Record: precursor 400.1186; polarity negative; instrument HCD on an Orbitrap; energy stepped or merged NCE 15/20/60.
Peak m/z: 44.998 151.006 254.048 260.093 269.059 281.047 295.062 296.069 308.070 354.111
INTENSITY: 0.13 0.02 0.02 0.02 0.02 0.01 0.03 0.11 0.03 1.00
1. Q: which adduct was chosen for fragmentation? [M+HCOO]-
2. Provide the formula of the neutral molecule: C18H18ClN5O
3. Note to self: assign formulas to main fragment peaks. 354.111 C18H17ClN5O-; 296.069 C15H11ClN5-
4. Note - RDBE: 12
5. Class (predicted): Benzenoids > Benzene and substituted derivatives > Aniline and substituted anilines
6. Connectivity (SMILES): OCCCNc1cc(-c2ccnc(Nc3cccc(Cl)c3)n2)ccn1
